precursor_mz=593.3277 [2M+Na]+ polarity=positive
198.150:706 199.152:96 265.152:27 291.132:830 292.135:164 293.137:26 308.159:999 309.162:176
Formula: C13H23N3O4
Name: rac-ethyl (2R,3R,6S)-1-[2-(carbamoylamino)-2-oxoethyl]-2,6-dimethylpiperidine-3-carboxylate
Smiles: CCOC(=O)C1CCC(C)N(CC(=O)NC(N)=O)C1C
Instrument: Bruker timsTOF Pro 2
Collision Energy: stepped 20/40/60 eV
Ccs: 255.0
